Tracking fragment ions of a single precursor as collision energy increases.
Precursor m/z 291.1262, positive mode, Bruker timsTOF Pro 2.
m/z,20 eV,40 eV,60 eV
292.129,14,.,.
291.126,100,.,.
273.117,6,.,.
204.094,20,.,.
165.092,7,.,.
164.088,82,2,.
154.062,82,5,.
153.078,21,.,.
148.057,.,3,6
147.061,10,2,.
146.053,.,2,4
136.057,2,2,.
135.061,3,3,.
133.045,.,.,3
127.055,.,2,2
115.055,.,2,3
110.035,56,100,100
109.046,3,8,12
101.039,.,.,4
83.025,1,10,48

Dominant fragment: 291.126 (C14H16FN4O2+) at low energy, 110.035 (C4H4N3O+) at high energy.
Question: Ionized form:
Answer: [M+H]+
Question: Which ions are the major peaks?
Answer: 164.088 C10H11FN+; 154.062 C6H8N3O2+; 110.035 C4H4N3O+; 109.046 C7H6F+
Question: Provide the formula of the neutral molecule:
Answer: C14H15FN4O2
Question: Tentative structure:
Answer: Cn1ncc(C(=O)N2CCOC(c3ccccc3F)C2)n1
